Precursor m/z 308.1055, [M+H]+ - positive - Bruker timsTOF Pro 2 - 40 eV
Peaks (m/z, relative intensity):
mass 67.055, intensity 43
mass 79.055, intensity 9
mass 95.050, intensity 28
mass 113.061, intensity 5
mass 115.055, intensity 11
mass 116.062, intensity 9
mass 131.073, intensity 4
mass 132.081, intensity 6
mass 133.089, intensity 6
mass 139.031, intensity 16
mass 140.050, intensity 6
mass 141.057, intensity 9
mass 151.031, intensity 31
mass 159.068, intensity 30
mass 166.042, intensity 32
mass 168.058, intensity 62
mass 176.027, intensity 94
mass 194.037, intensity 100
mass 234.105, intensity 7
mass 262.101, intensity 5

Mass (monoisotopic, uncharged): 307.0975
Which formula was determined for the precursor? C16H19ClNO3+
For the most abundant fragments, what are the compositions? 194.037 C10H9ClNO+, 176.027 C10H7ClN+, 168.058 C9H11ClN+
Suggest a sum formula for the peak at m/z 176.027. C10H7ClN+
Single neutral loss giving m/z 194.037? C6H10O2
Molecular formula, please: C16H18ClNO3
What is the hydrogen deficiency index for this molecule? 8
functional_groups: carboxylic acid, amide, benzene ring, aryl chloride
What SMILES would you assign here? O=C(O)C1(C(=O)N2CCc3ccc(Cl)cc3C2)CCCC1
Which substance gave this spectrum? 1-(7-chloro-1,2,3,4-tetrahydroisoquinoline-2-carbonyl)cyclopentane-1-carboxylic acid
